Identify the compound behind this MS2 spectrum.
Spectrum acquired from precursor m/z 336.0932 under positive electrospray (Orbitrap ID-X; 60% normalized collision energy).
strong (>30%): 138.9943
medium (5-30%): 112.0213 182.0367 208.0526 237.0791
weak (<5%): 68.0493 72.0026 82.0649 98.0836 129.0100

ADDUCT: [M+H]+
FORMULA: C16H18ClN3OS
GROUPS: amide, tertiary amine, benzene ring, piperazine, thiazole, aryl chloride
SMILES: Cc1csc(CN2CCN(C(=O)c3cccc(Cl)c3)CC2)n1
